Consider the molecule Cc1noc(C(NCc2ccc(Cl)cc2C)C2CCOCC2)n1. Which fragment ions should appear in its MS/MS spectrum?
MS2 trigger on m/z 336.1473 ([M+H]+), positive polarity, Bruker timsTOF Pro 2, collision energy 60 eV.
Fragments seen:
77.040 / 130 "C6H5+"
103.055 / 325 "C8H7+"
104.062 / 145 "C8H8+"
139.031 / 999 "C8H8Cl+"
CCS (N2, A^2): 178.0
